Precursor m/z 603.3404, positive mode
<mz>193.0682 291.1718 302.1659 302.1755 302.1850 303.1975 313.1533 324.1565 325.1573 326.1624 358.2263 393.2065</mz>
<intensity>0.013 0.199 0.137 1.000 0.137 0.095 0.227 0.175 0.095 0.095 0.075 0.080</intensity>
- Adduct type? [2M+H]+
- Which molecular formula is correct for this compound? C18H23NO3
- Peak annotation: 302.1755 C18H24NO3+
- Instrument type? Bruker timsTOF Pro 2
- Collision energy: 20 eV
- Collision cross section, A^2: 236.6
